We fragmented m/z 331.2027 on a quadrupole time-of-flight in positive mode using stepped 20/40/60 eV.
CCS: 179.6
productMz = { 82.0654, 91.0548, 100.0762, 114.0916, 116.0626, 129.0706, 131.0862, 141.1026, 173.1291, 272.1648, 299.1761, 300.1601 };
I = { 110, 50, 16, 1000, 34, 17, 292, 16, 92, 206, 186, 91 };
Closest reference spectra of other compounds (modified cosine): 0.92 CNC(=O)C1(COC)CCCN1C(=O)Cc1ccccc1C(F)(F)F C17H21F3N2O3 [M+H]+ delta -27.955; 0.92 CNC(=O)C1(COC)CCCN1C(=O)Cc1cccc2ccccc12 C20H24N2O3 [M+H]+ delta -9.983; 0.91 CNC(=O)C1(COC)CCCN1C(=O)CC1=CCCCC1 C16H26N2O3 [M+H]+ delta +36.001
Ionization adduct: [M+H]+
Theoretical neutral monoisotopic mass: 330.1943
Neutral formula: C19H26N2O3
Fragmentation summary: 299.1761 C18H23N2O2+; 272.1648 C17H22NO2+; 131.0862 C10H11+; 114.0916 C6H12NO+; 82.0654 C5H8N+
Which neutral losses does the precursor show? CH4O (methanol) to 299.1761
Marker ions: 91.0548 = benzyl/tropylium
Common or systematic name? 1-[2-(2,3-dihydro-1H-inden-5-yl)acetyl]-2-(methoxymethyl)-N-methylpyrrolidine-2-carboxamide
Best-matching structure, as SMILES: CNC(=O)C1(COC)CCCN1C(=O)Cc1ccc2c(c1)CCC2
